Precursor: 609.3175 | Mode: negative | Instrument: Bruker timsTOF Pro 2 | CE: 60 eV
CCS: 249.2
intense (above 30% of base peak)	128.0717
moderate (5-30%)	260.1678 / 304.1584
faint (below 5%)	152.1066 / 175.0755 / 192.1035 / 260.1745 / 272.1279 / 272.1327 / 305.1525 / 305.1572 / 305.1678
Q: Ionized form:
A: [2M-H]-
Q: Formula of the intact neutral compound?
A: C17H23NO4
Q: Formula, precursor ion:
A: C34H45N2O8-
Q: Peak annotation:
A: 304.1584 C17H22NO4-, 260.1678 C16H22NO2-, 192.1035 C11H14NO2-, 128.0717 C6H10NO2-
Q: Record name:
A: 1-[3-(3-methoxyphenyl)butanoyl]piperidine-4-carboxylic acid
Q: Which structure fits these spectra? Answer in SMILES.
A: COc1cccc(C(C)CC(=O)N2CCC(C(=O)O)CC2)c1
